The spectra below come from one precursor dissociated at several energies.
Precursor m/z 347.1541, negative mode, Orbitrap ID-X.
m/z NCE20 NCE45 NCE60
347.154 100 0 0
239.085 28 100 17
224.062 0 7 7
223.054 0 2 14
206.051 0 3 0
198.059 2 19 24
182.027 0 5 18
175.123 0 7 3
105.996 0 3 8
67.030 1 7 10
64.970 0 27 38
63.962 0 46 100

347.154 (C17H23N4O2S-) dominates at low energy and 63.962 (O2S-) at high energy.
Q: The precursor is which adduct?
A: [M-H]-
Q: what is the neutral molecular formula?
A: C17H24N4O2S
Q: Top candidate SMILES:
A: Cc1ccc(S(=O)(=O)NC2CC(Cn3cccn3)C2)cc1N(C)C
